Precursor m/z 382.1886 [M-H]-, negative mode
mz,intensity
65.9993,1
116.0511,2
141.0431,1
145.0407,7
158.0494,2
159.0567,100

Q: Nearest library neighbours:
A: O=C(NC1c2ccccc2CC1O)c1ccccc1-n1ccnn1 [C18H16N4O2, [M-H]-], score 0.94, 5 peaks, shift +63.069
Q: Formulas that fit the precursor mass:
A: C20H25N5O3 (+0.4 ppm), C12H27ClFN9O2 (-0.4 ppm), C15H28F3N5OS (-2.1 ppm), C18H30N3O4P (-4.0 ppm), C10H23F6N9 (-5.7 ppm); 53 CHNOPSFCl formulas within 10 ppm
Q: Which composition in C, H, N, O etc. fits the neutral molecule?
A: C20H25N5O3
Q: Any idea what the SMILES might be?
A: CC(=C)CCC(=O)N1CCOCC1CNC(=O)c1ccccc1-n1ccnn1
Q: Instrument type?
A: Bruker timsTOF Pro 2
Q: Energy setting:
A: 60 eV
Q: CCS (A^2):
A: 192.6
